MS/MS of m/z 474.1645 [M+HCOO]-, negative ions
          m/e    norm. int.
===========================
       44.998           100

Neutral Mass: 429.1664
Formula: C23H22F3N3O2
Rdbe: 13
Smiles: C(=O)(c1ccc(-n2ccc(C(F)(F)F)n2)cc1)N1CCC(C(O)c2ccccc2)CC1
Instrument: Orbitrap ID-X
Collision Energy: NCE 20%
